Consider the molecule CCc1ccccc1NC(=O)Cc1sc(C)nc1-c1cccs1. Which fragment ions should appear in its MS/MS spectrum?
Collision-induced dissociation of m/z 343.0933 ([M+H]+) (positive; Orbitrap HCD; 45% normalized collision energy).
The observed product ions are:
94.0650 55 C6H8N+
120.0807 56 C8H10N+
121.0106 36
122.0963 103 C8H12N+
130.0651 81 C9H8N+
152.9826 598
154.9982 200
194.0091 999 C9H8NS2+
195.0170 69 C9H9NS2+
222.0042 106 C10H8NOS2+
240.0845 38
343.0928 91 C18H19N2OS2+
